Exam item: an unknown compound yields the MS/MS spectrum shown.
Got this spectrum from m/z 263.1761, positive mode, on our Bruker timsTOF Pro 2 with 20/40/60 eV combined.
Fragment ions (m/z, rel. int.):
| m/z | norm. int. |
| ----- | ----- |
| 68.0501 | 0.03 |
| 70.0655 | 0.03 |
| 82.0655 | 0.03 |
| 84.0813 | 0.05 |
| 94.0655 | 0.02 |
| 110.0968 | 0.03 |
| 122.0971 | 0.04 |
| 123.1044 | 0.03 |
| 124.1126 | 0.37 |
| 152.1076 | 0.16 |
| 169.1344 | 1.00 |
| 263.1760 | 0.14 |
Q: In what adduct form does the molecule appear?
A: [M+H]+
Q: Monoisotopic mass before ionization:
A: 262.1681
Q: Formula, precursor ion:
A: C15H23N2O2+
Q: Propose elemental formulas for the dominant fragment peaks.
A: 169.1344 C9H17N2O+; 152.1076 C9H14NO+; 124.1126 C8H14N+
Q: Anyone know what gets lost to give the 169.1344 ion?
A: C6H6O
Q: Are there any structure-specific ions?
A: 70.0655 = pyrrolinium (proline/pyrrolidine immonium)
Q: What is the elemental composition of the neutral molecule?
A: C15H22N2O2
Q: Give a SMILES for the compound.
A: CC(C)(CN1CCC(C(N)=O)C1)Oc1ccccc1
